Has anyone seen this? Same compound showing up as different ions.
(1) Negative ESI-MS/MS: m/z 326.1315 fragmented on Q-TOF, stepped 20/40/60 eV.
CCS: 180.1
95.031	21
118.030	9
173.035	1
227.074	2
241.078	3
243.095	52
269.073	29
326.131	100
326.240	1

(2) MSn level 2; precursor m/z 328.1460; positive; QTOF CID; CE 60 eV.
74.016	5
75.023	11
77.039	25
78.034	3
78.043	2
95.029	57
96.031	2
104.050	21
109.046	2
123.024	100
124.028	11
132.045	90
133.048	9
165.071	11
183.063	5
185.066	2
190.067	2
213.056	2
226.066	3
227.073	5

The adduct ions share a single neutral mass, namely 327.1388 from 326.1315 as [M-H]-; 327.1387 from 328.1460 as [M+H]+.
1. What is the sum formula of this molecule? C18H18FN3O2
2. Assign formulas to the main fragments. from the [M-H]- precursor, 269.073 C15H10FN2O2-; 243.095 C14H12FN2O-; 241.078 C14H10FN2O-; 118.030 C7H4NO-; 95.031 C6H4F-
3. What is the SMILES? O=C(NCc1cccc(NC(=O)c2ccc(F)cc2)c1)NC1CC1
4. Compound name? N-(3-{[(cyclopropylcarbamoyl)amino]methyl}phenyl)-4-fluorobenzamide
